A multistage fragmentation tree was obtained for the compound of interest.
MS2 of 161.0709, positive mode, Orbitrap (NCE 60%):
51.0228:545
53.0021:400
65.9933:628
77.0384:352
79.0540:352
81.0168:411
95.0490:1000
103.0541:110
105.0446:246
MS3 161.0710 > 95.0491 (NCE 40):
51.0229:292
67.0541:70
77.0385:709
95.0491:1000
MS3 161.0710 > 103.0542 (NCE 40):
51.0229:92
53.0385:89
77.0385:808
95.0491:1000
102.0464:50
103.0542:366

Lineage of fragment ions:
C9H9N2O+ -(CH2N2O)-> C8H7+
Name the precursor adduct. [M+H-H2O]+. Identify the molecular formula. C9H10N2O2. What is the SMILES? n1c(C(=O)O)cc2n1CC1(CC1)C2.
